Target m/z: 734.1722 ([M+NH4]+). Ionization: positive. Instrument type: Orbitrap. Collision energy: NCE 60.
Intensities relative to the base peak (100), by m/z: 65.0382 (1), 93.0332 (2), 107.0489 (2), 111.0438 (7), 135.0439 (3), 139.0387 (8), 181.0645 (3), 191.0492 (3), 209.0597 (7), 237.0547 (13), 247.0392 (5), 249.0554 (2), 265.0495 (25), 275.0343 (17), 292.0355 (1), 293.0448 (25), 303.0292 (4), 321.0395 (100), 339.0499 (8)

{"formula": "C36H28O16", "name": "Schizotenuin A", "smiles": "O=C(C=Cc1cc(O)c2oc(-c3ccc(O)c(O)c3)c(C(=O)OC(Cc3ccc(O)c(O)c3)C(=O)O)c2c1)OC(Cc1ccc(O)c(O)c1)C(=O)O"}
